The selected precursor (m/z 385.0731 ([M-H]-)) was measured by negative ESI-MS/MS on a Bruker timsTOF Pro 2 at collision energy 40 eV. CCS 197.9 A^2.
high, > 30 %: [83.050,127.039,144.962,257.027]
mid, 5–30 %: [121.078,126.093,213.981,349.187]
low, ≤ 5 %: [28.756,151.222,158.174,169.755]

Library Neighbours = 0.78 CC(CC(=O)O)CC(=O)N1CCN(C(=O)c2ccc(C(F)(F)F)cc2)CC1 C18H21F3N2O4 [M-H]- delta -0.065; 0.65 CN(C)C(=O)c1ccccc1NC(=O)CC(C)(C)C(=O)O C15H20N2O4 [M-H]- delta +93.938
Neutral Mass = 386.0800
Candidate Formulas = C17H20Cl2N2O4 (+0.9 ppm), C16H20ClN2O5P (+1.4 ppm), C10H17Cl2F5N6 (-2.1 ppm), C12H16F2N2O10 (+8.0 ppm); 191 CHNOPSFCl formulas within 10 ppm
Formula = C17H20Cl2N2O4
Fragments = 257.027 C11H11Cl2N2O-; 144.962 C6H3Cl2-; 127.039 C6H7O3-; 126.093 C7H12NO-; 83.050 C5H7O-
Groups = carboxylic acid; amide; benzene ring; piperazine; aryl chloride
Name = 5-[4-(3,5-dichlorobenzoyl)piperazin-1-yl]-3-methyl-5-oxopentanoic acid
Smiles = C1CN(C(=O)CC(C)CC(=O)O)CCN1C(=O)c1cc(Cl)cc(Cl)c1
